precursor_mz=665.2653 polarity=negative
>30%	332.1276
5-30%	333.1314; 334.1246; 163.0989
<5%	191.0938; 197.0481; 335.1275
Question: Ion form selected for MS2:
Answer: [2M-H]-
Question: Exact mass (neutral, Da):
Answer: 333.1356
Question: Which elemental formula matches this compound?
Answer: C16H20ClN5O
Question: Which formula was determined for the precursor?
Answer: C32H39Cl2N10O2-
Question: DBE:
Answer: 9
Question: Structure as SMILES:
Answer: O=C(CN1CCCCC1c1nc[nH]n1)NCc1ccc(Cl)cc1
Question: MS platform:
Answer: Bruker timsTOF Pro 2
Question: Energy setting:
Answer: 20/40/60 eV combined
Question: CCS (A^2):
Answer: 245.0
